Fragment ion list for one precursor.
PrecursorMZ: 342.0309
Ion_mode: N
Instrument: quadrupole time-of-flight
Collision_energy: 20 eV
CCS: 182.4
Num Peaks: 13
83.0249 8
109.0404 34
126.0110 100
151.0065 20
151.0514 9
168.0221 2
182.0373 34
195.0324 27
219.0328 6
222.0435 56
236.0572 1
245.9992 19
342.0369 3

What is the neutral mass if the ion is [M-H]-? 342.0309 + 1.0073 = 343.0382 Da.
Taking C13H14ClN3O4S from the 111 candidates at 10 ppm (-3.4 ppm error, RDBE 8).
What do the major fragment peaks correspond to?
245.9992 C9H9ClNO3S-, loss of C4H4N2O
182.0373 C9H9ClNO-, loss of C4H4N2O3S
126.0110 C6H5ClN-, loss of C7H8N2O4S
83.0249 C3H3N2O-, loss of C10H10ClNO3S
Matched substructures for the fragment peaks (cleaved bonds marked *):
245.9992 *S(=O)(=O)C(C)C(=O)Nc1ccc(Cl)cc1
182.0373 *C(C)C(=O)Nc1ccc(Cl)cc1
126.0110 *Nc1ccc(Cl)cc1
83.0249 *c1noc(C)n1
Spectrum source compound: Cc1nc(CS(=O)(=O)C(C)C(=O)Nc2ccc(Cl)cc2)no1, C13H14ClN3O4S.
